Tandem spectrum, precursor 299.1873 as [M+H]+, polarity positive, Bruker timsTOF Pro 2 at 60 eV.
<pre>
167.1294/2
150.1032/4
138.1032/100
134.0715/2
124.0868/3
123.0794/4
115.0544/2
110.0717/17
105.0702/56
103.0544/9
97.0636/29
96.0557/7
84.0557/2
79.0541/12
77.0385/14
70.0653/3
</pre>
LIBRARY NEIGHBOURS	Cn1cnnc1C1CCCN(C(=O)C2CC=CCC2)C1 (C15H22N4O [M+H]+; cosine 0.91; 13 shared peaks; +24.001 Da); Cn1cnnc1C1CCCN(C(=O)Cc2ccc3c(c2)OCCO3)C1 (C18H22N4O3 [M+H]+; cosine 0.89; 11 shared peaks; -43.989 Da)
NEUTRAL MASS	298.1794
FORMULA	C17H22N4O
FRAGMENTS	138.1032 C7H12N3+, 110.0717 C5H8N3+, 105.0702 C8H9+, 103.0544 C8H7+, 97.0636 C6H9O+, 96.0557 C4H6N3+, 79.0541 C6H7+, 77.0385 C6H5+
DIAGNOSTIC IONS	77.0385 = phenyl
SMILES	Cc1ccccc1CC(=O)N1CCCC(c2nncn2C)C1
